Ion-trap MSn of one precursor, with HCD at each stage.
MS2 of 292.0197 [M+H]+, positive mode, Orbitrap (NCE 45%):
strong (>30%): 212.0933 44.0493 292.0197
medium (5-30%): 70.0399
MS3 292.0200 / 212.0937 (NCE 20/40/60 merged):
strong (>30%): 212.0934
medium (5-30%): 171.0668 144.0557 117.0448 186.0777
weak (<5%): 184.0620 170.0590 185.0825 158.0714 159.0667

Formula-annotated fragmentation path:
C11H11BrN5+, minus BrH gives C11H10N5+
Provide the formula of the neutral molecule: C11H10BrN5
2D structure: Brc1c(NC2=NCCN2)ccc2nccnc12
Name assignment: brimonidine
